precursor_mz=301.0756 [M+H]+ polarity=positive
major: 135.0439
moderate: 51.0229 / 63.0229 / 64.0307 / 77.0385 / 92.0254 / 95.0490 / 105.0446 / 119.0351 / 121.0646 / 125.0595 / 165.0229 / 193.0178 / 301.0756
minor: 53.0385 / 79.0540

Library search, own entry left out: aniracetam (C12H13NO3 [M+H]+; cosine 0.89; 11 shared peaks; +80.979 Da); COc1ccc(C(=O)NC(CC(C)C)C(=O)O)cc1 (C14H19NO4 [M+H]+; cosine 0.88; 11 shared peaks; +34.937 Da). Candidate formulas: C14H12N4O2S (+0.8 ppm), C9H7F3N8O (-3.9 ppm), C11H10F6N2O (-4.7 ppm), C8H15Cl2FN6O (+4.9 ppm); 25 CHNOPSFCl formulas within 5 ppm. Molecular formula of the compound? C14H12N4O2S. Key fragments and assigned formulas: 135.0439 C8H7O2+, 121.0646 C8H9O+, 95.0490 C6H7O+, 77.0385 C6H5+, 64.0307 C5H4+. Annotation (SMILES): COc1ccc(C(=O)CSc2ncnc3nc[nH]c23)cc1. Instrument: Orbitrap ID-X, MSn scans merged into one pseudo-MS2. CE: NCE 20/30/40/60 merged.
